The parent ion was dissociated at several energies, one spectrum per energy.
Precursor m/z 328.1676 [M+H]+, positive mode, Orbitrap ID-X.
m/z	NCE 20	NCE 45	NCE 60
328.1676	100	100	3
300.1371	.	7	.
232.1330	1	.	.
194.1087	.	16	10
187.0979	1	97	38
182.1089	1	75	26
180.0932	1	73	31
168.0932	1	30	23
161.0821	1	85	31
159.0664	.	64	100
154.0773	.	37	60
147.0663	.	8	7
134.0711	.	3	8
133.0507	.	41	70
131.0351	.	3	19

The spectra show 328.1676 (C16H19FN7+) as the strongest signal at low energy, with 159.0664 (C8H7N4+) taking its place at high energy.
FRAGMENTS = 194.1087 C10H13FN3+; 187.0979 C10H11N4+; 182.1089 C9H13FN3+; 180.0932 C9H11FN3+; 168.0932 C8H11FN3+; 161.0821 C8H9N4+; 159.0664 C8H7N4+; 154.0773 C7H9FN3+
FORMULA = C16H18FN7
SMILES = CCc1ncnc(N2CCCN(c3nccc(C#N)n3)CC2)c1F
